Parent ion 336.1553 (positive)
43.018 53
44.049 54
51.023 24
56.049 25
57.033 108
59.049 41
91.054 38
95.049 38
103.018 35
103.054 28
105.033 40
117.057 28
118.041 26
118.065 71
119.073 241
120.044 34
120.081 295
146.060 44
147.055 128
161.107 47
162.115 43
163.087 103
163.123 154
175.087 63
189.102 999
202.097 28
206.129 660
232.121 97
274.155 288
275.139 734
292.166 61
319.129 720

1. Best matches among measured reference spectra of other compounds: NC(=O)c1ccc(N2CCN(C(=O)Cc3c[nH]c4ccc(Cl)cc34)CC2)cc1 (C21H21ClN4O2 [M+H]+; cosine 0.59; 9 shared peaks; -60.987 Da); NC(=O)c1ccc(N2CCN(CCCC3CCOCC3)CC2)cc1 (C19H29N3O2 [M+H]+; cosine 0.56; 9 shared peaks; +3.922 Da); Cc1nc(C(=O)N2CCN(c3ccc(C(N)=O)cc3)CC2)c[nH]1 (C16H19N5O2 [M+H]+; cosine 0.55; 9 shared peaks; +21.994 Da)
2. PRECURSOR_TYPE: [M+H]+
3. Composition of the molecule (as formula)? C16H21N3O5
4. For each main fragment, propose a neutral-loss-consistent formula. 319.129 C16H19N2O5+, 275.139 C15H19N2O3+, 274.155 C15H20N3O2+, 206.129 C11H16N3O+, 189.102 C11H13N2O+, 163.123 C10H15N2+, 120.081 C8H10N+, 119.073 C8H9N+
5. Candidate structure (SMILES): O=C(O)C(C)(OC)C(=O)N1CCN(c2ccc(C(N)=O)cc2)CC1
6. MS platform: Orbitrap ID-X, MSn scans merged into one pseudo-MS2
7. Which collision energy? stepped or merged NCE 15/20/40/60
